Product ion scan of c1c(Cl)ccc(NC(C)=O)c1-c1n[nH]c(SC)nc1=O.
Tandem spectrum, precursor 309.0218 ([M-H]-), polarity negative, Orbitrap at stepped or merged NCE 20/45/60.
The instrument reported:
s over 30%: m/z 309.020, 248.999
m 5 to 30%: m/z 267.009, 194.011, 166.005, 151.005, 57.975, 41.998
